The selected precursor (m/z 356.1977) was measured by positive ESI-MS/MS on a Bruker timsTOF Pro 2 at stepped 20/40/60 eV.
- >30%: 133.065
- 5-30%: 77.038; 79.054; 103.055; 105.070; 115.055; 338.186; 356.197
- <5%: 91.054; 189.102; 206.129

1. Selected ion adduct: [M+H]+
2. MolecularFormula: C20H25N3O3
3. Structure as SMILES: CCc1ccccc1C(=O)NCC1CC(c2nc(C3CC3)no2)CC1O
